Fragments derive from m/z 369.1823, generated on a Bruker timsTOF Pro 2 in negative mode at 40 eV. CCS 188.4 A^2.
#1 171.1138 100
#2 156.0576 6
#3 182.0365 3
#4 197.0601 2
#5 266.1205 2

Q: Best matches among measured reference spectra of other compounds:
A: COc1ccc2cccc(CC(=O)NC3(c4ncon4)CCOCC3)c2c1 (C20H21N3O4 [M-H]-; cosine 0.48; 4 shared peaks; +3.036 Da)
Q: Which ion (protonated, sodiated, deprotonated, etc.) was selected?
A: [M-H]-
Q: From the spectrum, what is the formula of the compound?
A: C21H26N2O4
Q: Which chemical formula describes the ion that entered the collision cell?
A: C21H25N2O4-
Q: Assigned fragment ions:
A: 171.1138 C8H15N2O2-; 156.0576 C11H8O-
Q: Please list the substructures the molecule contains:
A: carboxylic acid, amide, methoxy, tertiary amine, benzene ring, piperidine
Q: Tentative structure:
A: COc1ccc2cccc(CC(=O)N3CCC(N(C)CC(=O)O)CC3)c2c1
